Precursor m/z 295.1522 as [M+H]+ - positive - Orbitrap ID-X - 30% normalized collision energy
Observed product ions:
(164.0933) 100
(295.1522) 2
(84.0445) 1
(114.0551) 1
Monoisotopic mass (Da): 294.1440. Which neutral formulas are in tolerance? C9H19FN6O4 (-0.9 ppm), C10H23N4O4P (-2.6 ppm), C12H18N6O3 (+3.0 ppm), C12H26N2O2S2 (+4.6 ppm); 9 CHNOPSFCl formulas within 5 ppm. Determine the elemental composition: C12H18N6O3. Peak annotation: 164.0933 C7H10N5+. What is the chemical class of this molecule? Purine 3-deoxyribonucleosides. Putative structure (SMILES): CN(C)c1ncnc2c1ncn2C1OC(CO)C(N)C1O. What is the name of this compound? Puromycin aminonucleoside.
